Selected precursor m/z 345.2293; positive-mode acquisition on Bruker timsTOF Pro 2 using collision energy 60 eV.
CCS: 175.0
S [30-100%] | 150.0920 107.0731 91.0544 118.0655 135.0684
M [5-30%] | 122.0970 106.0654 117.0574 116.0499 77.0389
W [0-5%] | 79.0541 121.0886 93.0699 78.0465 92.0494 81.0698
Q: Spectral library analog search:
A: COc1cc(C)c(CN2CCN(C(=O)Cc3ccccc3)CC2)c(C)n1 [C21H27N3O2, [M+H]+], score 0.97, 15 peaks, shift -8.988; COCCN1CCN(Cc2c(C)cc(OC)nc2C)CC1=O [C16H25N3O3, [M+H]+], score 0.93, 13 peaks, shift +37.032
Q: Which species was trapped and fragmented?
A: [M+H]+
Q: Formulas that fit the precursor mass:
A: C19H28N4O2 (+2.3 ppm), C9H29FN10OS (-3.0 ppm), C18H33ClN2O2 (-3.0 ppm), C9H26F2N10O2 (+3.5 ppm), C16H29F5N2 (-8.9 ppm); 22 CHNOPSFCl formulas within 10 ppm
Q: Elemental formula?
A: C19H28N4O2
Q: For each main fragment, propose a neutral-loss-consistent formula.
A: 150.0920 C9H12NO+, 122.0970 C8H12N+, 118.0655 C8H8N+, 107.0731 C7H9N+, 91.0544 C7H7+
Q: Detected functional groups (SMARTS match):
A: methoxy; secondary amine; pyridine; pyrazole
Q: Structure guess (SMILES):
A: COc1cc(C)c(CNCC2CCCOC2c2ccnn2C)c(C)n1
Q: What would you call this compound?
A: [(6-methoxy-2,4-dimethylpyridin-3-yl)methyl]({[(2R,3S)-2-(1-methyl-1H-pyrazol-5-yl)oxan-3-yl]methyl})amine
